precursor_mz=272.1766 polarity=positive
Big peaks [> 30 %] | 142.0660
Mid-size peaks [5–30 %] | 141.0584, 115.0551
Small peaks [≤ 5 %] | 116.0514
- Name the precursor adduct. [M+H]+
- Possible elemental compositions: C8H23ClFN7 (+2.1 ppm), C16H21N3O (+3.2 ppm), C11H21F4N3 (+8.0 ppm); 9 CHNOPSFCl formulas within 10 ppm
- Formula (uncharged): C16H21N3O
- How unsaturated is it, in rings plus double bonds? 8
- Annotated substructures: amide; secondary amine; benzene ring; pyridine
- Give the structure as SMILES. c1cnc2ccc(CNC(C)(C(N)=O)C(C)C)cc2c1
- Record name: 2,3-dimethyl-2-{[(quinolin-6-yl)methyl]amino}butanamide
- Which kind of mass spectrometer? Bruker timsTOF Pro 2
- CE: 40 eV
- Collision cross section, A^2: 169.2
